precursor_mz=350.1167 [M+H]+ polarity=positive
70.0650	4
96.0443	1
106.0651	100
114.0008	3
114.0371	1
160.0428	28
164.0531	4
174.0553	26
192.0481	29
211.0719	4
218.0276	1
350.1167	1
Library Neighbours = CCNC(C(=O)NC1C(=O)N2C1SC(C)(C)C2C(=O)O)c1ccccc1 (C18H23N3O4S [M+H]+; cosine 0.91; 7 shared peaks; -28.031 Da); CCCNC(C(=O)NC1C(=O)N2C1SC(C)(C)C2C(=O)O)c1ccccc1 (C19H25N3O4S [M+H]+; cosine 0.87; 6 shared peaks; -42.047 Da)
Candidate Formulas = C16H19N3O4S (-0.6 ppm), C17H12FN7O (+2.0 ppm), C17H20FN3S2 (+3.3 ppm), C12H26F2NO2PS2 (-4.7 ppm); 44 CHNOPSFCl formulas within 5 ppm
Formula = C16H19N3O4S
Fragments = 211.0719 C9H11N2O4+; 192.0481 C10H10NOS+; 174.0553 C10H8NO2+; 160.0428 C6H10NO2S+; 106.0651 C7H8N+; 70.0650 C4H8N+
Smiles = c1cccc(C(N)C(=O)NC2C(=O)N3C2SC(C)(C)C3C(=O)O)c1
Name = Ampicillin
Instrument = Orbitrap ID-X
Collision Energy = NCE 20
